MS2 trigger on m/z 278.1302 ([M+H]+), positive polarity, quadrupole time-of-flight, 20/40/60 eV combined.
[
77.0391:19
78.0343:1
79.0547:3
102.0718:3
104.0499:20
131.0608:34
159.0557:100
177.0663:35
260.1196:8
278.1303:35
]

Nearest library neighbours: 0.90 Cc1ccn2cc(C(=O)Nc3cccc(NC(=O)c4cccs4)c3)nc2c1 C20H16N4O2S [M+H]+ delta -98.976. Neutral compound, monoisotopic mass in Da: 277.1227. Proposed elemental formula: C14H16FN3O2. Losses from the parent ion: H2O (water) to 260.1196. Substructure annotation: amide; alcohol; pyridine; pyrrolidine; imidazole. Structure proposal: Cc1ccn2cc(C(=O)N3CC(F)CC3CO)nc2c1.
